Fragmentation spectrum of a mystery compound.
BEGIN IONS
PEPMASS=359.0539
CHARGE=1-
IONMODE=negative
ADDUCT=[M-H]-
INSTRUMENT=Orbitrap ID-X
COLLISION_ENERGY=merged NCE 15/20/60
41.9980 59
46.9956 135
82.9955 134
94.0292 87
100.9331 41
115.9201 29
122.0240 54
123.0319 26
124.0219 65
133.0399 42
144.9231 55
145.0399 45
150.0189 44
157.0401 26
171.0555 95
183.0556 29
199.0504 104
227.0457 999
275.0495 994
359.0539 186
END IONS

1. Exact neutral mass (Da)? 360.0602
2. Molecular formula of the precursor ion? C17H15N2O3S2-
3. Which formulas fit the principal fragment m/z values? 275.0495 C13H11N2O3S-; 227.0457 C12H7N2O3-; 46.9956 CH3S-
4. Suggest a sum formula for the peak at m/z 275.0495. C13H11N2O3S-
5. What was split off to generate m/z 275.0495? C4H4S
6. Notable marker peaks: 41.9980 = cyanate
7. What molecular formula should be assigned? C17H16N2O3S2
8. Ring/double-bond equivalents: 11
9. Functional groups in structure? amide, alcohol, thioether, pyridine, furan, thiophene
10. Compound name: N-[2-(furan-3-yl)-2-hydroxy-2-(thiophen-2-yl)ethyl]-2-(methylsulfanyl)pyridine-3-carboxamide
11. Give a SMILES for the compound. CSc1ncccc1C(=O)NCC(O)(c1ccoc1)c1cccs1
